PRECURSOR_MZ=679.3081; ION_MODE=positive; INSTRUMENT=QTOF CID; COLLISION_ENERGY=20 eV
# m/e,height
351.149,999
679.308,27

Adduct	[2M+Na]+
Neutral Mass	328.1587
Formula	C19H21FN2O2
Precursor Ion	C38H42F2N4NaO4+
